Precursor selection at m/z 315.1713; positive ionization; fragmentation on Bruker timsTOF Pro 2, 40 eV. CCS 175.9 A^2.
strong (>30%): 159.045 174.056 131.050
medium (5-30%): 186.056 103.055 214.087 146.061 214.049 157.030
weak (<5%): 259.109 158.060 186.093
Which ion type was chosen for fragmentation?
[M+H-CH3OH]+
List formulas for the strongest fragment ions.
186.056 C11H8NO2+, 174.056 C10H8NO2+, 159.045 C10H7O2+, 131.050 C9H7O+, 103.055 C8H7+
Give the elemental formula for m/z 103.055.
C8H7+
Write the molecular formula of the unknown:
C19H26N2O4
Identify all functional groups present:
amide, methoxy, benzene ring, furan
Structure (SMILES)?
CCN(CC(=O)NC(C)(C)C)C(=O)c1oc2ccccc2c1COC
